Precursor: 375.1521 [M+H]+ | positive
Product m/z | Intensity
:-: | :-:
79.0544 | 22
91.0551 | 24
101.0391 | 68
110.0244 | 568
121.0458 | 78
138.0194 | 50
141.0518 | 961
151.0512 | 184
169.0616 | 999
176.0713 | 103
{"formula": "C20H20F2N2O3", "fragments": "169.0616 C7H9N2O3+; 141.0518 C8H7F2+; 138.0194 C6H4NO3+; 101.0391 C8H5+", "smiles": "CC(c1ccc(F)c(F)c1)N(C)C(=O)CN1C(=O)C2C3C=CC(C3)C2C1=O", "instrument": "Bruker timsTOF Pro 2", "collision_energy": "40 eV", "ccs": "182.9"}
